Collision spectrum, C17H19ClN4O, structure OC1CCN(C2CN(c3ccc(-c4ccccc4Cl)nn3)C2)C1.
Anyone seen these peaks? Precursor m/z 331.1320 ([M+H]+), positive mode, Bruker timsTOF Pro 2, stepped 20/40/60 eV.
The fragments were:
- MINOR: 230.049
- INTERMEDIATE: 189.022 111.000 244.064 246.080
- DOMINANT: 331.132 218.048 100.076
CCS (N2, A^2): 182.1
